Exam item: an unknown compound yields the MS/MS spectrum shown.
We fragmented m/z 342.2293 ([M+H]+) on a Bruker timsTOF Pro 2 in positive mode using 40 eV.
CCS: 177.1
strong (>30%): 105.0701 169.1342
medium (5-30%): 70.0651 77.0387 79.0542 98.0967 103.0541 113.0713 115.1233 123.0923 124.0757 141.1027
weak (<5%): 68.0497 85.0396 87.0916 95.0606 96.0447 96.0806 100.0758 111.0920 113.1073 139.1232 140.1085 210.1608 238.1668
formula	C19H27N5O
groups	amide, tertiary amine, benzene ring, pyrrolidine
smiles	CCN(C(=O)CCn1ccnn1)C1CCN(C(C)c2ccccc2)C1
